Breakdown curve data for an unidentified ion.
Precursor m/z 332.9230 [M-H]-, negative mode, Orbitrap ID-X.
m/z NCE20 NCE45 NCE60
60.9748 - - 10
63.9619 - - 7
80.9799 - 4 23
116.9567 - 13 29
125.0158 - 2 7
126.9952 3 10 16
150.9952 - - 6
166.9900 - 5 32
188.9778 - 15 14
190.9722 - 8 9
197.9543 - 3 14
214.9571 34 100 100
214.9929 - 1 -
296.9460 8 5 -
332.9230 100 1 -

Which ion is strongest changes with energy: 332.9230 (C12H7Cl2O3S2-) at the low end, 214.9571 (C8H4ClO3S-) at the high end.
Fragments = 214.9571 C8H4ClO3S-, 197.9543 C8H3ClO2S-, 188.9778 C7H6ClO2S-, 116.9567 C4H2ClS-, 80.9799 C4HS-
Formula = C12H8Cl2O3S2
Smiles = O=C(CS(=O)(=O)c1ccc(Cl)cc1)c1ccc(Cl)s1
Name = 2-[(4-chlorophenyl)sulfonyl]-1-(5-chloro-2-thienyl)ethanone
